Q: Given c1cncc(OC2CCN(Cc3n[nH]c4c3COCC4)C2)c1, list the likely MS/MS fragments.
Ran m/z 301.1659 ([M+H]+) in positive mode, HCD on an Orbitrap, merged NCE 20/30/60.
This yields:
57.033 <10>
70.065 <72>
96.044 <29>
107.060 <65>
110.060 <25>
137.071 <79>
139.087 <37>
155.081 <12>
163.087 <34>
165.102 <19>
206.129 <100>
301.166 <74>
